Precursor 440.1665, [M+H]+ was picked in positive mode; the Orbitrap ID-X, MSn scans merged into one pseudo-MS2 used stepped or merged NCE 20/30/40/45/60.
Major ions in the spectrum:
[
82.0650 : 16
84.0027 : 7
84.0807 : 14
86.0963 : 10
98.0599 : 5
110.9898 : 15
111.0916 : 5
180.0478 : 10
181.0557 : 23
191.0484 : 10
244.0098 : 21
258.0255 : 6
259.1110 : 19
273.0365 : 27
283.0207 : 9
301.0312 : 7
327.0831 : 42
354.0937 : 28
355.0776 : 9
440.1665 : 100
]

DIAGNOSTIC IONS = 84.0807 = tetrahydropyridinium (piperidine type)
FORMULA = C20H29N3O4S2
GROUPS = amide, sulfonamide, piperidine, pyrrolidine, thiophene
NAME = N-CYCLOPENTYL-1-{[4-(PYRROLIDINE-1-CARBONYL)THIOPHEN-2-YL]SULFONYL}PIPERIDINE-4-CARBOXAMIDE
SMILES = O=C(NC1CCCC1)C1CCN(S(=O)(=O)c2cc(C(=O)N3CCCC3)cs2)CC1
